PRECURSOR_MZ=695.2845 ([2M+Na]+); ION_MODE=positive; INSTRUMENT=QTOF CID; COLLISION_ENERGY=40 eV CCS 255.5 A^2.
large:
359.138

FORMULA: C20H20N2O3
